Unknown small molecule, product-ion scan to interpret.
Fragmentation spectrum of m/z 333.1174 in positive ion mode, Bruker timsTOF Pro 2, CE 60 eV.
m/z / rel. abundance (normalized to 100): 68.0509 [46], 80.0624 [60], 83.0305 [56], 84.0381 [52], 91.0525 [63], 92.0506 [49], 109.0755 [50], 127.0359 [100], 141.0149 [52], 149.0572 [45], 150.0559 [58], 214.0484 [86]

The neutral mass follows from [M+H]+ as 333.1174 - 1.0073 = 332.1101 Da.
How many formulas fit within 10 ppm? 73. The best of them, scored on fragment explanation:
C13H15F3N4O3 +1.5 ppm, 100%
C9H14F2N10S +2.9 ppm, 100%
C16H14F2N4O2 +4.9 ppm, 100%
C13H18F2N4O2S -5.2 ppm, 100%
In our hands C13H15F3N4O3 and C9H14F2N10S covered the product ions equally; we went with C13H15F3N4O3 (+1.5 ppm, RDBE 7).
Peak-by-peak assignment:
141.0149 C7H3F2O+, loss of C6H13FN4O2
68.0509 C4H6N+, loss of C9H10F3N3O3
So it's C1(n2cc(C(=O)N3CC=C(C(F)(F)F)CC3)nn2)COCC1O, which fits C13H15F3N4O3.
